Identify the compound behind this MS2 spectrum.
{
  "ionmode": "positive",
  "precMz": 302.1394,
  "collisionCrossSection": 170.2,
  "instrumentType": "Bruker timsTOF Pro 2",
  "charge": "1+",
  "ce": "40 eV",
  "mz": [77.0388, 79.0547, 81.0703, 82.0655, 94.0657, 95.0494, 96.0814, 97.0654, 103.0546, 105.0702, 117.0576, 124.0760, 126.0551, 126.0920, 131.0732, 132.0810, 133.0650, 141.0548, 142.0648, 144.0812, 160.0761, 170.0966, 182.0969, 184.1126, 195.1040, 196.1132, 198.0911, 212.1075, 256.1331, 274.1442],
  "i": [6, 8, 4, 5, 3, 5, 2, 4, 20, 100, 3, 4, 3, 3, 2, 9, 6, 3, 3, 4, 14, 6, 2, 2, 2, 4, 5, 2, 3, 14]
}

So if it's [M+H]+, the molecule itself is 302.1394 - 1.0073 = 301.1321 Da.
Mass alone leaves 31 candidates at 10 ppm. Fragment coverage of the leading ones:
C10H19N7O2S +0.1 ppm, 93%
C17H19NO4 +2.4 ppm, 99%
C11H20N5O3P +5.8 ppm, 98%
C15H16FN5O -5.9 ppm, 92%
C10H16FN7O3 +7.5 ppm, 94%
The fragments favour C17H19NO4 (+2.4 ppm; RDBE 9).
Subformula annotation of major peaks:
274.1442 C16H20NO3+, loss of carbon monoxide (CO)
170.0966 C12H12N+, loss of C5H8O4
160.0761 C10H10NO+, loss of C7H10O3
133.0650 C9H9O+, loss of C8H11NO3
132.0810 C9H10N+, loss of C8H10O4
105.0702 C8H9+, loss of C9H11NO4
103.0546 C8H7+, loss of C9H13NO4
79.0547 C6H7+, loss of C11H13NO4
77.0388 C6H5+, loss of C11H15NO4; phenyl
Observed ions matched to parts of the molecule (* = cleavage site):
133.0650 *C(=O)C1Cc2ccccc21
105.0702 *C1Cc2ccccc21
103.0546 *C1Cc2ccccc21
79.0547 *c1ccccc1*
Identified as (3aS,7aS)-2-{bicyclo[4.2.0]octa-1,3,5-triene-7-carbonyl}-octahydropyrano[3,4-c]pyrrole-7a-carboxylic acid (C17H19NO4); SMILES: O=C(C1Cc2ccccc21)N1CC2COCCC2(C(=O)O)C1
